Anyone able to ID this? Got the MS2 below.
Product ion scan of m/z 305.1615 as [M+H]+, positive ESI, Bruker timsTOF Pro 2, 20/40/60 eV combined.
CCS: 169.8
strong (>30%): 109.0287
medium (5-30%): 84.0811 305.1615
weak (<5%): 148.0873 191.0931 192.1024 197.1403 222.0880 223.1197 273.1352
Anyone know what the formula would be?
C15H20N4O3
Q: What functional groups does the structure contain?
amide, methoxy, piperidine, furan
Best-matching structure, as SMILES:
COCc1n[nH]c(C2CCCCN2C(=O)c2ccoc2C)n1
Putative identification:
2-[3-(methoxymethyl)-1H-1,2,4-triazol-5-yl]-1-(2-methylfuran-3-carbonyl)piperidine
